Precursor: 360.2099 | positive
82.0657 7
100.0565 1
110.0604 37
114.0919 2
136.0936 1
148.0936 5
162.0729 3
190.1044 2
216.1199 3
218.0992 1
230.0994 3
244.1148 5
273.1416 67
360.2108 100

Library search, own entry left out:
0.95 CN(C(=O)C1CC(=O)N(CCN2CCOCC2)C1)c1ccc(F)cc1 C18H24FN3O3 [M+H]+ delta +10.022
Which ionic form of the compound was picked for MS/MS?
[M+H]+
Formulas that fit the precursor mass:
C17H27F2N3O3 (+1.6 ppm), C17H30ClF4N (+6.5 ppm), C15H27ClFN7 (+7.2 ppm); 40 CHNOPSFCl formulas within 10 ppm
What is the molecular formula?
C17H27F2N3O3
Annotate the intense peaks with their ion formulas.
273.1416 C13H19F2N2O2+; 110.0604 C6H8NO+; 82.0657 C5H8N+
Which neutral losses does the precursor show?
C4H9NO (morpholine) to 273.1416
Structure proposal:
O=C1CC(C(=O)N2CCC(C(F)F)CC2)CN1CCN1CCOCC1
What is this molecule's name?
4-[4-(difluoromethyl)piperidine-1-carbonyl]-1-[2-(morpholin-4-yl)ethyl]pyrrolidin-2-one
MS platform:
Bruker timsTOF Pro 2
CE:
20/40/60 eV combined
CCS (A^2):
182.5
